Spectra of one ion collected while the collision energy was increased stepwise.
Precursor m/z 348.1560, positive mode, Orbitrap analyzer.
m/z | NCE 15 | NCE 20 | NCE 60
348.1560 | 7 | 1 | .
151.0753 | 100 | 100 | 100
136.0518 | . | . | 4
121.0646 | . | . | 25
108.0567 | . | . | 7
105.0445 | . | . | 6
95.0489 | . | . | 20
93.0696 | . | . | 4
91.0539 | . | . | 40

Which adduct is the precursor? [M+H]+
Formula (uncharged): C17H21N3O5
Any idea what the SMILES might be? CCOC(=O)c1cc(C(=O)NCc2cc(OC)cc(OC)c2)nn1C
